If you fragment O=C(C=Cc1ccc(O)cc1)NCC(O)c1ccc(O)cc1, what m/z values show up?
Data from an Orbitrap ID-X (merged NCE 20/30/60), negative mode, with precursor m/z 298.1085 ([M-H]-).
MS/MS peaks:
(117.0343, 26%) = C8H5O-
(119.0500, 35%) = C8H7O-
(133.0531, 7%) = C8H7NO-
(134.0607, 6%) = C8H8NO-
(145.0291, 40%) = C9H5O2-
(160.0399, 10%) = C9H6NO2-
(280.0963, 100%) = C17H14NO3-
